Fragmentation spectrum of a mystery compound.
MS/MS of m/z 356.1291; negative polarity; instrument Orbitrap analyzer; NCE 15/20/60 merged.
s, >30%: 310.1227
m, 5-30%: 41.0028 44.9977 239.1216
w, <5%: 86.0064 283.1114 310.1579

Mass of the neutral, [M+HCOO]- basis: 356.1291 - 44.9982 = 311.1309 Da
Elemental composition C14H21N3O3S (+1.7 ppm, RDBE 6), picked from 19 formulas within 5 ppm.
Working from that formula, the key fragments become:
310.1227 C14H20N3O3S-, loss of formic acid from the adduct (CH2O2)
41.0028 C2HO-, loss of C13H21N3O4S
Structure: O=C(NCC1(N2CCOCC2)CCSCC1)c1ccno1 (C14H21N3O3S).
